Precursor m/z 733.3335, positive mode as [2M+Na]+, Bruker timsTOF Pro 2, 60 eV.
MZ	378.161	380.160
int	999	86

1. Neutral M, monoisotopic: 355.1718
2. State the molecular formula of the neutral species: C20H25N3OS
